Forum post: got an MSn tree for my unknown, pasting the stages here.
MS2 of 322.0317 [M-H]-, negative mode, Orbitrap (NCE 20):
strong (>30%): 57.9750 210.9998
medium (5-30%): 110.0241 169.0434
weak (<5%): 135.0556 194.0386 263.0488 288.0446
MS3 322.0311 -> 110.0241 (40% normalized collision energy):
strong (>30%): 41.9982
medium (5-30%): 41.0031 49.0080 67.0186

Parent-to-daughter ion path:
C13H12N3O3S2- -(C8H8N2OS2)-> C5H4NO2-
Q: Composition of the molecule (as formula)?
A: C13H13N3O3S2
Q: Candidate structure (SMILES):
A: Cc1sc(NC(=S)NC(=O)c2ccco2)c(C(N)=O)c1C
Q: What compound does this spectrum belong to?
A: N-[(3-carbamoyl-4,5-dimethylthiophen-2-yl)carbamothioyl]furan-2-carboxamide
